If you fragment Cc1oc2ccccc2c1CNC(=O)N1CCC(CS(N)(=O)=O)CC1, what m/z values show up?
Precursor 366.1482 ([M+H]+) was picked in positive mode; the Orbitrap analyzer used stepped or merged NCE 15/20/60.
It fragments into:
productMz: [79.054, 81.070, 82.065, 124.075, 145.065, 205.064, 223.075, 234.091]
RelativeIntensity: [14, 45, 45, 14, 16, 56, 100, 61]
